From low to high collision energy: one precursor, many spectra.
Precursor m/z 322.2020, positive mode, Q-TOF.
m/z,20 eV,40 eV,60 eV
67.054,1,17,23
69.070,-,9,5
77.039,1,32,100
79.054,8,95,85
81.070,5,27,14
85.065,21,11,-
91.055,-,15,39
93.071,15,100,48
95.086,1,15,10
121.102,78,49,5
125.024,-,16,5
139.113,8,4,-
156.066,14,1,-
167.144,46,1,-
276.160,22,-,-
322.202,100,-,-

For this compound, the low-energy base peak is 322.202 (C18H28NO4+) and the high-energy base peak is 77.039 (C6H5+).
Which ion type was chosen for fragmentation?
[M+H]+
Write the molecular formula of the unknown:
C18H27NO4
Elucidated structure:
CCOC1CC(N(C)Cc2cc(=O)c(O)co2)C12CCCCC2
Name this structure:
2-[({3-ethoxyspiro[3.5]nonan-1-yl}(methyl)amino)methyl]-5-hydroxy-4H-pyran-4-one
